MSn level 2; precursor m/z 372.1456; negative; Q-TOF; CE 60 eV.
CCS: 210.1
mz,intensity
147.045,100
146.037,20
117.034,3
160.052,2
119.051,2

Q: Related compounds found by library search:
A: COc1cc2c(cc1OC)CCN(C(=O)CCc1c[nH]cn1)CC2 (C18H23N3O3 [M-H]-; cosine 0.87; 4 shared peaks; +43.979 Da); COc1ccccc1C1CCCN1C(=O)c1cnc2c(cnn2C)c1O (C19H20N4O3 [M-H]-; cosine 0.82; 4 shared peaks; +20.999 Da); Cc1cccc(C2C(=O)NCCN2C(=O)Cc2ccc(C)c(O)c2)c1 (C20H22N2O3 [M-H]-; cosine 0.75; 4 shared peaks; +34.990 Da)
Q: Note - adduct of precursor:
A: [M-H]-
Q: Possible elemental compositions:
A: C20H23NO6 (+0.9 ppm), C11H28N5O5PS (-5.4 ppm), C11H22F3N7O2S (+5.6 ppm); 74 CHNOPSFCl formulas within 10 ppm
Q: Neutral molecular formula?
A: C20H23NO6
Q: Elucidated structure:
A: COc1cc2c(cc1OC)C(CC(=O)O)N(C(=O)c1cc(C)oc1C)CC2
